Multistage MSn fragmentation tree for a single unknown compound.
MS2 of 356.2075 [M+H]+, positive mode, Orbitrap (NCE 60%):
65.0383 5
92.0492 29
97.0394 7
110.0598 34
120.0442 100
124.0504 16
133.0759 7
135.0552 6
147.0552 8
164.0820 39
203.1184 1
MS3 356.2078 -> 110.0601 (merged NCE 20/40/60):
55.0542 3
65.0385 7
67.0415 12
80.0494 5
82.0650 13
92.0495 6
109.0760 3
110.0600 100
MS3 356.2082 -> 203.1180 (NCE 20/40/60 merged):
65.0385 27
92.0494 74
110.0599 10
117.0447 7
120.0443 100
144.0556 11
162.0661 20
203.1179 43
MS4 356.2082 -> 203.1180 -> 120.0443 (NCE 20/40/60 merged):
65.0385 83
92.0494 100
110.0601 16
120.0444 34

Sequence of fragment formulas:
C19H26N5O2+ -(C13H18N4O)-> C6H8NO+
C19H26N5O2+ -(C7H11N3O)-> C12H15N2O+ -(C5H9N)-> C7H6NO+
FORMULA: C19H25N5O2
NAME: N,6-DIMETHYL-N-[1-(3-PROPOXYPYRAZIN-2-YL)PYRROLIDIN-3-YL]PYRIDINE-3-CARBOXAMIDE
SMILES: C1CN(c2nccnc2OCCC)CC1N(C)C(=O)c1ccc(C)nc1
